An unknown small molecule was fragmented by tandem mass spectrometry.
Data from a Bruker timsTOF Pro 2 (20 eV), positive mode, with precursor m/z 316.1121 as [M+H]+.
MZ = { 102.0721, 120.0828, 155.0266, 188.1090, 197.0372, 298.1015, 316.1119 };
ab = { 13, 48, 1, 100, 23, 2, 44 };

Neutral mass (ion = [M+H]+): 316.1121 - 1.0073 = 315.1048 Da.
Entry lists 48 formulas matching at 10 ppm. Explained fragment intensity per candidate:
C13H18FN3O3S -1.5 ppm, 100%
C10H16F3N3O5 +2.0 ppm, 100%
C15H19ClFNO3 +3.4 ppm, 100%
C13H15F2N3O4 +5.6 ppm, 100%
Fragment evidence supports C15H19ClFNO3 and C10H16F3N3O5 equally; accepted formula C15H19ClFNO3 at +3.4 ppm with RDBE 6.
Assign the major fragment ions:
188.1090 C9H15FNO2+, loss of C6H5ClO
120.0828 C5H11FNO+, loss of C10H9ClO2
102.0721 C5H9FN+, loss of C10H11ClO3
Interpreted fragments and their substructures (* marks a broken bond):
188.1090 *CCCC(=O)N1CC(F)CC1CO
120.0828 *N1CC(F)CC1CO
102.0721 *CC1CC(F)CN1*
Top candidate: 4-(2-chlorophenoxy)-1-[4-fluoro-2-(hydroxymethyl)pyrrolidin-1-yl]butan-1-one, C15H19ClFNO3, SMILES O=C(CCCOc1ccccc1Cl)N1CC(F)CC1CO
